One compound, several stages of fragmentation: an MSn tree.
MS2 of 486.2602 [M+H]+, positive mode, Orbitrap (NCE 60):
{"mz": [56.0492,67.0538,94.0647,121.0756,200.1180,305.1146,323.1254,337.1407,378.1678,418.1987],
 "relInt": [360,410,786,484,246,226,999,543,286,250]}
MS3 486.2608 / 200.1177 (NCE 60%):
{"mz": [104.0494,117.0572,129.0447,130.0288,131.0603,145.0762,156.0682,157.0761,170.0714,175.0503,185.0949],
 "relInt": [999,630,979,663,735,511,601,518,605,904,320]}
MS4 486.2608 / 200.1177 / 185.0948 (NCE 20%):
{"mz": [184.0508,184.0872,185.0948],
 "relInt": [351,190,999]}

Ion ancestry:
C27H32N7O2+, minus C15H18N4O2 gives C12H14N3+, minus CH3 gives C11H11N3+
Deduce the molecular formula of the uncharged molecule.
C27H31N7O2
Structure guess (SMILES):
C1(n2c(=O)c(C(C)=O)c(C)c3cnc(Nc4ccc(N5CCN(CC#C)CC5)cn4)nc32)CCCC1
Compound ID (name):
Palbociclib-propargyl
